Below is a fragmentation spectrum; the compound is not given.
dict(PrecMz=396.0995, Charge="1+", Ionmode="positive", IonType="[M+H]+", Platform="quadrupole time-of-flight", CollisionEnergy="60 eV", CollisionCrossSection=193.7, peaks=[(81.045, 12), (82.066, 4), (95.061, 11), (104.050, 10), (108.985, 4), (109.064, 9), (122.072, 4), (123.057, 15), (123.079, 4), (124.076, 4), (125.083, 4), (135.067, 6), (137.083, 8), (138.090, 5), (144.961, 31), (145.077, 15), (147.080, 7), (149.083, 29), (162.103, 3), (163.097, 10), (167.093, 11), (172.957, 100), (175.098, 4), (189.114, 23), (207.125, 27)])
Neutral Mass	395.0916
Precursor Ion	C17H20Cl2N5O2+
Formula	C17H19Cl2N5O2
Rdbe	10
Smiles	CNc1cc(N2CC(O)CC2CNC(=O)c2cc(Cl)ccc2Cl)ncn1
